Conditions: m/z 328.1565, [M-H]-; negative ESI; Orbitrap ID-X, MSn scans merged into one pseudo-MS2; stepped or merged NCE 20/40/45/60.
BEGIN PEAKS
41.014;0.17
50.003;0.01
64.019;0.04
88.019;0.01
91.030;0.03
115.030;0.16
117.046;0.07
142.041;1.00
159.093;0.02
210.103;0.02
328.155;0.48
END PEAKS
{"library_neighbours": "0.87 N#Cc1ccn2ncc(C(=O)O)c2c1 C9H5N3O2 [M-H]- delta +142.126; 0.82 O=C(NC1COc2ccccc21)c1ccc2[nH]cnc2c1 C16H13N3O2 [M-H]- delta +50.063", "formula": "C20H19N5", "class": "Benzene and substituted derivatives / Benzonitriles", "name": "Dapivirine", "smiles": "Cc1cc(C)c(Nc2ccnc(Nc3ccc(C#N)cc3)n2)c(C)c1"}
